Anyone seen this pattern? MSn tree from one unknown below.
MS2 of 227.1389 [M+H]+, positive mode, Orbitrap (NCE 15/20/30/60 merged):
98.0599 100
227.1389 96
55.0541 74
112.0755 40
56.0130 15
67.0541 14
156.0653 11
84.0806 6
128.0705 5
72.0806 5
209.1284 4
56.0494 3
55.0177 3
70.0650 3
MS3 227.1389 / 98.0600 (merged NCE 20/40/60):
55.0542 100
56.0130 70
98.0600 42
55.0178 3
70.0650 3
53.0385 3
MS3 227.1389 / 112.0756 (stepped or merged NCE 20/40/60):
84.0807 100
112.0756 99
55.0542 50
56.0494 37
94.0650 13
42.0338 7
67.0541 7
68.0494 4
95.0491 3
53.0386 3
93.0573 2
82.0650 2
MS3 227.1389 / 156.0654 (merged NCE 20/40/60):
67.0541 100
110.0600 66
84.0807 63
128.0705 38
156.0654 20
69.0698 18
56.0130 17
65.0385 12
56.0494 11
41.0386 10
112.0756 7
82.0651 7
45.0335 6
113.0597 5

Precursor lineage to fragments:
C11H19N2O3+, minus C6H11NO2 gives C5H8NO+
C11H19N2O3+, minus C5H9NO2 gives C6H10NO+
C11H19N2O3+, minus C4H9N gives C7H10NO3+
1. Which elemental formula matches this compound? C11H18N2O3
2. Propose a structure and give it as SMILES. O=C(O)C1CCN(C(=O)N2CCCC2)CC1
